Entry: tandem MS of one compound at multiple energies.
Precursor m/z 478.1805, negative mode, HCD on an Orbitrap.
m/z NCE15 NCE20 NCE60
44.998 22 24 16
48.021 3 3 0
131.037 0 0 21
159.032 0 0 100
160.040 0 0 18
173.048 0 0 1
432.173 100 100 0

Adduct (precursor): [M+HCOO]-. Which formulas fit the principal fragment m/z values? 432.173 C25H26N3O2S-; 131.037 C8H5NO-. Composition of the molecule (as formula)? C25H27N3O2S. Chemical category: Organoheterocyclic compounds > Diazinanes > Piperazines. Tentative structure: O=c1ccc2ccc(OCCCCN3CCN(c4cccc5sccc45)CC3)cc2[nH]1. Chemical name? Brexpiprazole.
